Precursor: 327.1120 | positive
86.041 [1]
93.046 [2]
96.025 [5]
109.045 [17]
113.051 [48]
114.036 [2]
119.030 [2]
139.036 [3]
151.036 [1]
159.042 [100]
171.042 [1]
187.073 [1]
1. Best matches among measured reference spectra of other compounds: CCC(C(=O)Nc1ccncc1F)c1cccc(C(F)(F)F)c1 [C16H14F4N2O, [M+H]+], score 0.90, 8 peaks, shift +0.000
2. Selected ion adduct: [M+H]+
3. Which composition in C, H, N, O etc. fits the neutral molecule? C16H14F4N2O
4. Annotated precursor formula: C16H15F4N2O+
5. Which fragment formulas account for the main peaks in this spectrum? 113.051 C5H6FN2+, 109.045 C7H6F+, 96.025 C5H3FN+
6. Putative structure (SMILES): CC(C)(C(=O)Nc1ccncc1F)c1cccc(C(F)(F)F)c1
7. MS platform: Bruker timsTOF Pro 2
8. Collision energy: 60 eV
9. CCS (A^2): 174.8
